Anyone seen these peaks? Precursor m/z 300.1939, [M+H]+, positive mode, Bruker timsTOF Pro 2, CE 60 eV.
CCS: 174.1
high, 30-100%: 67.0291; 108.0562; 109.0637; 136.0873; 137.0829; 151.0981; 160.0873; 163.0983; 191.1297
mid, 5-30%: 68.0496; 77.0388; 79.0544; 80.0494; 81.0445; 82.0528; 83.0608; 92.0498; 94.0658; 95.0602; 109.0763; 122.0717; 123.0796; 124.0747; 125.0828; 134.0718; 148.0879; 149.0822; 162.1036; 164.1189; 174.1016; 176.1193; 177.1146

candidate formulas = C15H21N7 (+2.6 ppm), C14H26ClN5 (-3.5 ppm), C19H25NO2 (-6.4 ppm), C12H25N7S (-8.7 ppm), C9H26ClN7O2 (+9.9 ppm); 15 CHNOPSFCl formulas within 10 ppm
formula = C15H21N7
smiles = Cc1cc(N2CCCC(c3n[nH]c(C4CC4)n3)C2)nc(N)n1
